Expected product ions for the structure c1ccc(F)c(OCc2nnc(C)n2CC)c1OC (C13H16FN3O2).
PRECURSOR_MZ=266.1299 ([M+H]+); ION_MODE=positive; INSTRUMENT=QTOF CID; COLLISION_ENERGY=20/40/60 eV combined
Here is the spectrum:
125.0956:100, 124.0878:45, 97.0641:34, 246.1242:19, 266.1303:17, 214.0981:2
Ion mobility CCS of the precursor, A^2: 156.4
